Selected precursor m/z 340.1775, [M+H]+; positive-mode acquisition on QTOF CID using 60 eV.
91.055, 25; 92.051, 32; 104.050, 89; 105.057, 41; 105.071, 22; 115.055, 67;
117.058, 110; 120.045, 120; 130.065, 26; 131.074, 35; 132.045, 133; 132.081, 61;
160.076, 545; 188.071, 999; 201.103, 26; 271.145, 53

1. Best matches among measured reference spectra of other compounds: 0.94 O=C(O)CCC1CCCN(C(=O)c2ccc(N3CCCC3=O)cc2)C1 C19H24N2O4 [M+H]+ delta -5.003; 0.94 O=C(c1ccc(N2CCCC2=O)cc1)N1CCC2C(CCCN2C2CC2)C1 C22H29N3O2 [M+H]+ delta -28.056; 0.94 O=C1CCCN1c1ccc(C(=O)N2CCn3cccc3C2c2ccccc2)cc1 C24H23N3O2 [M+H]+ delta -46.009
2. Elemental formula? C18H21N5O2
3. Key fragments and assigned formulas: 188.071 C11H10NO2+; 160.076 C10H10NO+; 132.045 C8H6NO+
4. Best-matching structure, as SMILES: O=C1CCCN1c1ccc(C(=O)N2CCCC2Cn2ccnn2)cc1
5. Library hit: 1-{4-[(2S)-2-[(1H-1,2,3-triazol-1-yl)methyl]pyrrolidine-1-carbonyl]phenyl}pyrrolidin-2-one
